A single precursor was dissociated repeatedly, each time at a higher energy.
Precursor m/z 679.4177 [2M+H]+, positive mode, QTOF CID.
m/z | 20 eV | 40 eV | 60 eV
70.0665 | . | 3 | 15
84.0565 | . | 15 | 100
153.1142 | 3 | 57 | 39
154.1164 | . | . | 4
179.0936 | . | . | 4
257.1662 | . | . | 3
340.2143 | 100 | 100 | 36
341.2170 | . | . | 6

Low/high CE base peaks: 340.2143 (C19H26N5O+) / 84.0565 (C3H6N3+).
Write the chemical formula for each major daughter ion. 340.2143 C19H26N5O+; 153.1142 C7H13N4+; 84.0565 C3H6N3+; 70.0665 C4H8N+
What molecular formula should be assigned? C19H25N5O
Proposed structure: Cn1cnnc1C1CCCN1C(=O)NCCC1Cc2ccccc2C1
